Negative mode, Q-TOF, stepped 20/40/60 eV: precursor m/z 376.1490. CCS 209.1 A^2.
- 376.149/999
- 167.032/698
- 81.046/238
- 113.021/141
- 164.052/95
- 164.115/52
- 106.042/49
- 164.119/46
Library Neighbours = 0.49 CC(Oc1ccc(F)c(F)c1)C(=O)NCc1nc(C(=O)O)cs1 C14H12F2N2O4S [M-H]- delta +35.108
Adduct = [M-H]-
Candidate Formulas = C19H21F2N3O3 (+3.1 ppm), C20H28NO2PS (-4.1 ppm), C22H20FN3O2 (+6.2 ppm), C11H29ClN5O5P (-8.5 ppm); 92 CHNOPSFCl formulas within 10 ppm
Formula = C19H21F2N3O3
Precursor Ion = C19H20F2N3O3-
Fragments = 167.032 C9H5F2O-, 113.021 C6H3F2-, 81.046 C4H5N2-
Smiles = Cc1c(C(=O)O)cnn1C1CCN(C(=O)CCc2cccc(F)c2F)CC1
